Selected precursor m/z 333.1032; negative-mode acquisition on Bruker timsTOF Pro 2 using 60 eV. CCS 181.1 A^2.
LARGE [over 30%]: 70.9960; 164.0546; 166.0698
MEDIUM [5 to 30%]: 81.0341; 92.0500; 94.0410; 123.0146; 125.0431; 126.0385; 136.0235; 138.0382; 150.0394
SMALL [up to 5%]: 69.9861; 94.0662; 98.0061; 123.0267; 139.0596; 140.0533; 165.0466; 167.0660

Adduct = [M-H]-
Formula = C15H18N4O3S
Name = 2-{3-[2-(2-cyclopentyl-1,3-thiazol-4-yl)acetamido]-1H-pyrazol-1-yl}acetic acid
Smiles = O=C(O)Cn1ccc(NC(=O)Cc2csc(C3CCCC3)n2)n1
